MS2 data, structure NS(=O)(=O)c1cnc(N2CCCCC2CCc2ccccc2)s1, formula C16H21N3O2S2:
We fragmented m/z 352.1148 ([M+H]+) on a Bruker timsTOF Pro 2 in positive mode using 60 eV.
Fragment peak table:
191.990 (430), 179.990 (105), 164.979 (67), 131.086 (72), 129.070 (35), 117.070 (152), 115.055 (138), 113.017 (77), 112.009 (88), 111.001 (55), 105.071 (39), 100.010 (66), 99.002 (25), 97.994 (33), 91.055 (999), 86.007 (45), 84.998 (34), 65.039 (23)
CCS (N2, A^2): 179.4
